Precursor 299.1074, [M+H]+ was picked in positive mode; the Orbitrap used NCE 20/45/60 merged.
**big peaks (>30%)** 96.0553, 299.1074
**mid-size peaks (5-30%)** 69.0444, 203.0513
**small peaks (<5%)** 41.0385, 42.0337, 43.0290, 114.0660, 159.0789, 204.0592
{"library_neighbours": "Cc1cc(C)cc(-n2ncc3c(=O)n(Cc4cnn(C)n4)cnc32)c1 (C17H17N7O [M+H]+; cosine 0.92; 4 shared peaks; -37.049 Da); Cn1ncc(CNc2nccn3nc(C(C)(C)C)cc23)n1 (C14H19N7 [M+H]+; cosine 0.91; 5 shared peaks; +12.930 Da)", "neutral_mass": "298.1001", "candidate_formulas": "C14H14N6S (+0.2 ppm), C13H24ClFS2 (+3.1 ppm), C11H21ClFN2O2P (-4.0 ppm); 23 CHNOPSFCl formulas within 5 ppm", "formula": "C14H14N6S", "precursor_ion": "C14H15N6S+", "smiles": "n1ccccc1-c1nc(C)cc(SCc2cnn(C)n2)n1"}
